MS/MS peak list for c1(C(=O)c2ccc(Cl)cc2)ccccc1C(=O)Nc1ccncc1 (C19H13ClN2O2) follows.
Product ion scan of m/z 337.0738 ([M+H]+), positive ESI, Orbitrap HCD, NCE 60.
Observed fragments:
mass/charge	norm. int.	ion
151.0540	0.07	C12H7+
152.0618	0.23	C12H8+
197.0596	0.04
207.0445	0.05	C14H7O2+
243.0208	1.00	C14H8ClO2+
